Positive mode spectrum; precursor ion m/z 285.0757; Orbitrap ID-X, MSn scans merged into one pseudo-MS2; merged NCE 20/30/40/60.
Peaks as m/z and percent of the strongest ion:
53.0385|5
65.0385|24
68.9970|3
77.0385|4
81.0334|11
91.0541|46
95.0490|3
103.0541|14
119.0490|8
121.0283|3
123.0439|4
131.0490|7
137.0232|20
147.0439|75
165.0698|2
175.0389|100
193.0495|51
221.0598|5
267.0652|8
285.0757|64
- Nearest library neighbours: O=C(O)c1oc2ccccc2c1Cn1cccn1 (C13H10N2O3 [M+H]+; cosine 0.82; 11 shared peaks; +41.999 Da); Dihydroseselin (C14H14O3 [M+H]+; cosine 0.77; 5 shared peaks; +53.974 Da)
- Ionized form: [M+H]+
- Possible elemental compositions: C16H12O5 (-0.2 ppm), C14H14F2O2S (+0.6 ppm), C17H8N4O (-4.9 ppm); 23 CHNOPSFCl formulas within 5 ppm
- Give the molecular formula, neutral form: C16H12O5
- Assign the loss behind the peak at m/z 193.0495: C6H4O
- Diagnostic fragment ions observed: 147.0439 = coumaroyl acylium; 91.0541 = benzyl/tropylium
- Name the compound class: Phenylpropanoids and polyketides > Homoisoflavonoids
- NP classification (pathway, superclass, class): Shikimates and Phenylpropanoids / Flavonoids
- Structural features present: ketone, phenol, benzene ring
- SMILES: O=C1C(=Cc2ccc(O)c(O)c2)COc2cc(O)ccc21
- Title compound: Sappanone a
- Name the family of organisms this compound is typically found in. Fabaceae
